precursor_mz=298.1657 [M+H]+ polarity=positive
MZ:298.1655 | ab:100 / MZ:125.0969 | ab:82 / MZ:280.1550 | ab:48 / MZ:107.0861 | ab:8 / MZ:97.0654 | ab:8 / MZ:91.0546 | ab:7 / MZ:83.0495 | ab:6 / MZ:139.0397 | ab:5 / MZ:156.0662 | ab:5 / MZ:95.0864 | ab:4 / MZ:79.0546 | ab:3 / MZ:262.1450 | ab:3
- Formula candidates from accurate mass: C12H24FNO6 (-1.2 ppm), C11H19F4N5 (+2.6 ppm), C15H23NO5 (+2.7 ppm), C13H25F2NO2S (+3.4 ppm); 18 CHNOPSFCl formulas within 10 ppm
- Provide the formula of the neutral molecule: C15H23NO5
- Determine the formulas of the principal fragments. 280.1550 C15H22NO4+; 125.0969 C8H13O+; 107.0861 C8H11+
- Functional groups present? amide; alcohol
- 2D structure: CC1(C)C(NC(=O)C2=CC(O)C(O)C(O)C2)C2CCOC21
- Instrument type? Bruker timsTOF Pro 2
- Which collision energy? 20/40/60 eV combined
- Collision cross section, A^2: 175.2
